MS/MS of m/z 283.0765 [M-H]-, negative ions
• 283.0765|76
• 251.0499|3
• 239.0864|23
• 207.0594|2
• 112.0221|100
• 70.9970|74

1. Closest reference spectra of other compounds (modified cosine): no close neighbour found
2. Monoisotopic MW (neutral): 284.0831
3. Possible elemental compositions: C12H16N2O4S (+2.5 ppm), C15H13ClN4 (+3.2 ppm), C11H21ClO4S (-4.0 ppm), C18H11F3 (+8.8 ppm); 41 CHNOPSFCl formulas within 10 ppm
4. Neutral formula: C12H16N2O4S
5. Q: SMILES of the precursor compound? COC1(C(=O)O)CCN(C(=O)c2sc(C)nc2C)C1
6. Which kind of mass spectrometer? Bruker timsTOF Pro 2
7. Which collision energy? stepped 20/40/60 eV
8. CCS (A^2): 169.6
